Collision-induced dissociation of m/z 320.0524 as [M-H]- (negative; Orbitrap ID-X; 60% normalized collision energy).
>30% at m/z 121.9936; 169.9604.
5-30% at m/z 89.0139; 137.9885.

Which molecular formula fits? C14H15N3O2S2
Give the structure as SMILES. COc1c(C)cnc(C[S+]([O-])c2nc3sccc3[nH]2)c1C
